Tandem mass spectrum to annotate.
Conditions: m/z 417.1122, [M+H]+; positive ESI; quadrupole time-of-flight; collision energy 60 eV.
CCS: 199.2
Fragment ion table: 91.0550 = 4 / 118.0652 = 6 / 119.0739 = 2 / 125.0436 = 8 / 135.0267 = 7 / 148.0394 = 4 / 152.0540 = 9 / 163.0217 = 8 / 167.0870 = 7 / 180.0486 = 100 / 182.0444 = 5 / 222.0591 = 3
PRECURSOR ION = C20H21N2O6S+
FORMULA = C20H20N2O6S
SMILES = CC(=O)Nc1sc2c(c1C(=O)OCC(=O)Nc1ccc3c(c1)OCO3)CCCC2
